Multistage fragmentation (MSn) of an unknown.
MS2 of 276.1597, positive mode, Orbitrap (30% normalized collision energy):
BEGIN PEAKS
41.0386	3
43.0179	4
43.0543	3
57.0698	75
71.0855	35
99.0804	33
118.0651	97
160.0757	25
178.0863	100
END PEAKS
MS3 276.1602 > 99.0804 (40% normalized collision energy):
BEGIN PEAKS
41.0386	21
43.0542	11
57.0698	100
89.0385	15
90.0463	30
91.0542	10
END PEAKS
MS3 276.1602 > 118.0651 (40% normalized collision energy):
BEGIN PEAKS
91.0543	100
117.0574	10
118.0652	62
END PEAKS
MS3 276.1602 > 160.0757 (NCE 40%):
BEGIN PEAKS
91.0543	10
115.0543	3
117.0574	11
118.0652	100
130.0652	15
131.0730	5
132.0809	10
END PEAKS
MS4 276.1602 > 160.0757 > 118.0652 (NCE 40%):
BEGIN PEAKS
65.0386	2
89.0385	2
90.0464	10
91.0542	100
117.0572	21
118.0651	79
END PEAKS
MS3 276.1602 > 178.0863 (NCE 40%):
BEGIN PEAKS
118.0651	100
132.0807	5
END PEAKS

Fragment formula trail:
C16H22NO3+ -(C10H11NO2)-> C6H11O+
C16H22NO3+ -(C8H14O3)-> C8H8N+
C16H22NO3+ -(C6H12O2)-> C10H10NO+ -(C2H2O)-> C8H8N+
C16H22NO3+ -(C6H10O)-> C10H12NO2+
{"adduct": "[M+H]+", "formula": "C16H21NO3", "smiles": "CC(C)(C)CC(=O)N1CC(CC(=O)O)c2ccccc21"}
